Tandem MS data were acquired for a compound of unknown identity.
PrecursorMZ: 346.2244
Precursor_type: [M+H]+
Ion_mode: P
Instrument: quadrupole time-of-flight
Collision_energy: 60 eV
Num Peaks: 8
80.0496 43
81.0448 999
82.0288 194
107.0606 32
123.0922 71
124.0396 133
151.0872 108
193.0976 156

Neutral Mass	345.2165
Formula	C18H27N5O2
Smiles	Cc1noc(C)c1C(=O)N1CCCN(Cc2nccn2C(C)C)CC1
